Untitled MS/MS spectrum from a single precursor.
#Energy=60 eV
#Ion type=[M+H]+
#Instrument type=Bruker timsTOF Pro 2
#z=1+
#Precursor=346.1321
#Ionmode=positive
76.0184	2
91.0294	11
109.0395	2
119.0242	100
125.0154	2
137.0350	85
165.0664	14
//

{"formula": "C18H20ClN3O2", "smiles": "CCn1cc(NC(=O)N2CC(Cc3ccccc3Cl)C2)ccc1=O", "name": "3-[(2-chlorophenyl)methyl]-N-(1-ethyl-6-oxo-1,6-dihydropyridin-3-yl)azetidine-1-carboxamide"}
